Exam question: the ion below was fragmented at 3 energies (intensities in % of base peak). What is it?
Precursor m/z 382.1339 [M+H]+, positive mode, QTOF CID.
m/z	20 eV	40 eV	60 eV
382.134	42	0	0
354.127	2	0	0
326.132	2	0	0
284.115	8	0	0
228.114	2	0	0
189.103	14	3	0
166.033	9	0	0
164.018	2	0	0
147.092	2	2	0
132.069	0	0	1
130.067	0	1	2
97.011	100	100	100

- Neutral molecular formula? C19H19N5O2S
- Proposed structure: CC(=O)Nc1cccc2c1CCN(C(=O)c1cn(Cc3cccs3)nn1)C2
